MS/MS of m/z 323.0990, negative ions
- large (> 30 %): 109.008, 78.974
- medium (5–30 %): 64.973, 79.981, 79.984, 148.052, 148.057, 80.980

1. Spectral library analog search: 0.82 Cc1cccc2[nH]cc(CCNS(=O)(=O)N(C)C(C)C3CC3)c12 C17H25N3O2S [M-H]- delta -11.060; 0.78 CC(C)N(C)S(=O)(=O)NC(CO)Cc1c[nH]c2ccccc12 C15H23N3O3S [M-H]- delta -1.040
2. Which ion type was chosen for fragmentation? [M-H]-
3. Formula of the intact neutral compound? C14H17FN4O2S
4. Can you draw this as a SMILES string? CN(CCC#N)S(=O)(=O)NCCc1c[nH]c2cc(F)ccc12
5. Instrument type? Bruker timsTOF Pro 2
6. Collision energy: 60 eV
7. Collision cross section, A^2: 177.4
